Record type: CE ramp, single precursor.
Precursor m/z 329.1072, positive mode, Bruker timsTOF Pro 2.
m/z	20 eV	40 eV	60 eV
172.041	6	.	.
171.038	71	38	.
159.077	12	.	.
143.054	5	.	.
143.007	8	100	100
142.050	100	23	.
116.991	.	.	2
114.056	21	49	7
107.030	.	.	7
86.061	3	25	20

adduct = [M+H]+
formula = C15H18ClFN2O3
name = N-[2-(3-chloro-2-fluorophenyl)propan-2-yl]-2-(3-oxomorpholin-4-yl)acetamide
smiles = CC(C)(NC(=O)CN1CCOCC1=O)c1cccc(Cl)c1F
